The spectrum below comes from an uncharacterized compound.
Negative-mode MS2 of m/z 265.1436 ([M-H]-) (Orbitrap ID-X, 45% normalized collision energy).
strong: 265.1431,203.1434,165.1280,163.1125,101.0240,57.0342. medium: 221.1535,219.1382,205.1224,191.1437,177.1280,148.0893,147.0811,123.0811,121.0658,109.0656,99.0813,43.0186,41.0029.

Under [M-H]-, neutral M equals 265.1436 + 1.0073 = 266.1509 Da.
Formula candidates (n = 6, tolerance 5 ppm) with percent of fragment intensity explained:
C10H23ClN4O2 -0.3 ppm, 62%
C9H23N4O3P +0.4 ppm, 85%
C8H19FN6O3 +2.3 ppm, 80%
C13H24F2OS -2.7 ppm, 46%
C15H22O4 -3.5 ppm, 100%
With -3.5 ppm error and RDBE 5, C15H22O4 fits the fragments better than the alternatives.
Assigned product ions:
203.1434 C14H19O-, loss of CH2O3
165.1280 C11H17O-, loss of C4H4O3
163.1125 C11H15O-, loss of C4H6O3
101.0240 C4H5O3-, loss of C11H16O
57.0342 C3H5O-, loss of C12H16O3
Likely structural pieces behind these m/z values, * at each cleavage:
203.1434 *C1CC(*)C23CC(C)(C)C1C2CC(=O)C3C
165.1280 *C1C2CC(=O)C(C)C2(*)CC1(C)C
163.1125 *C1C2CC(=O)C(C)C2(*)CC1(C)C
101.0240 *C(O)CC(*)C(=O)O
What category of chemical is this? Diterpenoids
Note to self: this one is CC1C(=O)CC2C3C(O)CC(C(=O)O)C12CC3(C)C, C15H22O4.
